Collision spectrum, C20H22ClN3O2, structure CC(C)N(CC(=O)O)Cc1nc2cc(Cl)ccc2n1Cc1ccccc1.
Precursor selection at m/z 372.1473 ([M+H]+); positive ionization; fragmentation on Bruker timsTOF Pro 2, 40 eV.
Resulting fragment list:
peak_mz,norm. int.,Ion
255.069,100.0,C15H12ClN2+
253.054,31.1,C15H10ClN2+
91.055,18.8,C7H7+
130.087,13.5,C6H12NO2+
88.040,10.7,C3H6NO2+
220.100,6.6,C15H12N2+
219.093,5.6,
240.046,4.5,
CCS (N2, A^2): 187.8
